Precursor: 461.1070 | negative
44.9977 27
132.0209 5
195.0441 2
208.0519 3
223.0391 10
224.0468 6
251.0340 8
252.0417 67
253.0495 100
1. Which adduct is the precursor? [M+HCOO]-
2. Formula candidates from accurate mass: C18H26ClN2O3PS (-0.6 ppm), C22H21FO5S (-1.4 ppm), C19H23Cl2FN2O3 (+4.4 ppm), C21H20O9 (-4.7 ppm); 122 CHNOPSFCl formulas within 5 ppm
3. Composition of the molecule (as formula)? C21H20O9
4. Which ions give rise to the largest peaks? 253.0495 C15H9O4-; 252.0417 C15H8O4-; 44.9977 CHO2-
5. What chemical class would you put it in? Isoflavonoid O-glycosides
6. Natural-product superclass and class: Shikimates and Phenylpropanoids > Isoflavonoids
7. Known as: Daidzin
8. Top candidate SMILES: O=c1c(-c2ccc(O)cc2)coc2cc(OC3OC(CO)C(O)C(O)C3O)ccc12
9. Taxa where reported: Glycine max, Pueraria montana and others
10. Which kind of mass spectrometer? Orbitrap ID-X
11. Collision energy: 60% (normalized)
